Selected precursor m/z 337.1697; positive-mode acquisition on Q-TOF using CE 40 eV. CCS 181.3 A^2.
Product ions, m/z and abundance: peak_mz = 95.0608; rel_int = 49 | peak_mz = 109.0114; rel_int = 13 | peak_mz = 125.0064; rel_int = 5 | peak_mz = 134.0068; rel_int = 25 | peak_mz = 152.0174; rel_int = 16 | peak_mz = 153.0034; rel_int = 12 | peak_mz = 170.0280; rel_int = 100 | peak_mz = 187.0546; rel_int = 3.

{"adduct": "[M+H]+", "formula": "C16H24N4O2S", "smiles": "Cc1n[nH]cc1CNCc1ccccc1S(=O)(=O)NC(C)(C)C"}
